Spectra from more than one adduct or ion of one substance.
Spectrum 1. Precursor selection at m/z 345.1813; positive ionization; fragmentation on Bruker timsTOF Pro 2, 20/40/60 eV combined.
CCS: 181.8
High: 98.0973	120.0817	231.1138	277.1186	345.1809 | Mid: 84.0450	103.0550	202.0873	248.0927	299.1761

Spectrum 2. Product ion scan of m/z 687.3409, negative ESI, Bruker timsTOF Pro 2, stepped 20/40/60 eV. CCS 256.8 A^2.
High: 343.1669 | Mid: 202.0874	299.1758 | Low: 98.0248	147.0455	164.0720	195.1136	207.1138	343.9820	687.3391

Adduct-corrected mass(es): 344.1740 from 345.1813 as [M+H]+, 344.1741 from 687.3409 as [2M-H]-.
FORMULA	C19H24N2O4
FRAGMENTS	from the [2M-H]- precursor, 343.1669 C19H23N2O4-, 299.1758 C18H23N2O2-, 202.0874 C12H12NO2-, 164.0720 C9H10NO2-
SMILES	C1CCCC1N1CC(C(=O)NC(Cc2ccccc2)C(=O)O)CC1=O
